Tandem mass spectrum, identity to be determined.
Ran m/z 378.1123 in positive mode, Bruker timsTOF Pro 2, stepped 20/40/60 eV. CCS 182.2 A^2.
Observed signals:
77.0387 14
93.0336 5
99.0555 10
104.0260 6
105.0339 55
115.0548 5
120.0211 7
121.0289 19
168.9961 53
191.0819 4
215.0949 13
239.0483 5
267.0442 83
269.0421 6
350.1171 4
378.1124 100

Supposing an [M+H]+ ion, M works out to 378.1123 - 1.0073 = 377.1050 Da.
Taking C17H19N3O5S from the 122 candidates at 10 ppm (+1.3 ppm error, RDBE 10).
Peak-by-peak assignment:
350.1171 C16H20N3O4S+, loss of carbon monoxide (CO)
267.0442 C11H11N2O4S+, loss of C6H9NO
239.0483 C10H11N2O3S+, loss of C7H9NO2
168.9961 C7H5O3S+, loss of C10H15N3O2
121.0289 C7H5O2+, loss of C10H15N3O3S
105.0339 C7H5O+, loss of C10H15N3O4S; benzoyl
99.0555 C4H7N2O+, loss of C13H13NO4S
93.0336 C6H5O+, loss of C11H15N3O4S
77.0387 C6H5+, loss of C11H15N3O5S; phenyl
Fragment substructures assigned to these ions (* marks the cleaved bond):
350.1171 *CN(CCN*)S(=O)(=O)c1cccc(C(=O)N2CCOCC2C#C)c1
267.0442 *C(=O)c1cccc(S(=O)(=O)N2CCNC(=O)C2)c1
239.0483 *c1cccc(S(=O)(=O)N2CCNC(=O)C2)c1
168.9961 *C(=O)c1cccc(S(*)(=O)=O)c1
Spectrum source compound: C#CC1COCCN1C(=O)c1cccc(S(=O)(=O)N2CCNC(=O)C2)c1, C17H19N3O5S.
FYI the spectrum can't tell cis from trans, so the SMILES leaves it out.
